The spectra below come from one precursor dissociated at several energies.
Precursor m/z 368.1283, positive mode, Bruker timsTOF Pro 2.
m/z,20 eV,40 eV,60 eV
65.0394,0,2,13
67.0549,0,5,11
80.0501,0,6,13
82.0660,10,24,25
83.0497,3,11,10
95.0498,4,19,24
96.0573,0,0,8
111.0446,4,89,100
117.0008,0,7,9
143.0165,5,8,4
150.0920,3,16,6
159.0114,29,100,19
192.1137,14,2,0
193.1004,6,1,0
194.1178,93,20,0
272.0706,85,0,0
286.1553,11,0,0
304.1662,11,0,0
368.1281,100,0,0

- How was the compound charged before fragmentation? [M+H]+
- For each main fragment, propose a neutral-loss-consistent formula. 272.0706 C10H14N3O4S+; 192.1137 C10H14N3O+; 159.0114 C6H7O3S+; 95.0498 C6H7O+; 83.0497 C5H7O+; 82.0660 C5H8N+; 80.0501 C5H6N+; 67.0549 C5H7+
- Proposed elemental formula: C16H21N3O5S
- Structure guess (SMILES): Cc1cc(S(=O)(=O)NCC2CCC(c3nc(C4CC4)no3)O2)c(C)o1
